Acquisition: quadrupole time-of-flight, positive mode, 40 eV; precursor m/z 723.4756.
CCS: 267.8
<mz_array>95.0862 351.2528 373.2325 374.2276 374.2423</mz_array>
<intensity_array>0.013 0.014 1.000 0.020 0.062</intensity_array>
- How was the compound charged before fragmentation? [2M+Na]+
- What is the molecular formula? C17H30N6O2
- Please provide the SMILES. n1(C2CCCCC2NCCC(=O)N2CCN(C)CC2)cc(CO)nn1
